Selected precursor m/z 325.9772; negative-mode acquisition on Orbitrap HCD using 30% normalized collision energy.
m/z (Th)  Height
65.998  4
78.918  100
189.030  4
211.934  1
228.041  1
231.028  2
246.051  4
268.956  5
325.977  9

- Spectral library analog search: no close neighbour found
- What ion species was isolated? [M-H]-
- What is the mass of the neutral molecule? 326.9855
- Elemental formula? C11H10BrN3O4
- Which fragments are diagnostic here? 78.918 = bromide
- Structure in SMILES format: Cn1c(NC(=O)c2ccc(Br)o2)cc(=O)n(C)c1=O
